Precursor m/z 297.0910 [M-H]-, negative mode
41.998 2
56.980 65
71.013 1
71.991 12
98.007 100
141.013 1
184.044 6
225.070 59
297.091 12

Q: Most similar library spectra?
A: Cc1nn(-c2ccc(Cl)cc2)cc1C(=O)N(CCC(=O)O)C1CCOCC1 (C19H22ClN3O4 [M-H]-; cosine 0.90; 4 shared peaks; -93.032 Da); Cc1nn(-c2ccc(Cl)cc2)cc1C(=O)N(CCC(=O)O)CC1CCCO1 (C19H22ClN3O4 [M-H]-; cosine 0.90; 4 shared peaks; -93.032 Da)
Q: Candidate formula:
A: C13H18N2O4S
Q: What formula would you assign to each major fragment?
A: 225.070 C10H13N2O2S-; 98.007 C4H4NS-
Q: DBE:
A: 6
Q: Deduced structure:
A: Cc1nscc1C(=O)N(CCC(=O)O)CC1CCCO1
Q: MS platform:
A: Orbitrap ID-X, MSn scans merged into one pseudo-MS2
Q: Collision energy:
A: merged NCE 20/30/40/60
